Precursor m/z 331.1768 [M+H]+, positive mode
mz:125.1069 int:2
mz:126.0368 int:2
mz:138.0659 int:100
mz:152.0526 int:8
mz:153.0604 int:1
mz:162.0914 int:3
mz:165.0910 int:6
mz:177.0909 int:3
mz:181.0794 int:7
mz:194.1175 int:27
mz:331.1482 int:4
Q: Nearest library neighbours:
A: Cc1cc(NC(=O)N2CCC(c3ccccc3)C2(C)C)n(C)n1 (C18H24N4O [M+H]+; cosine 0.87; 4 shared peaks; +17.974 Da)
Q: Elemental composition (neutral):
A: C17H22N4O3
Q: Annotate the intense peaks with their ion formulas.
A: 194.1175 C11H16NO2+, 165.0910 C10H13O2+, 138.0659 C6H8N3O+
Q: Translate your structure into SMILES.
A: COc1cc2c(cc1OC)CN(C(=O)Nc1cc(C)nn1C)CC2
Q: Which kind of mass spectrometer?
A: Orbitrap ID-X
Q: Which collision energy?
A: NCE 30
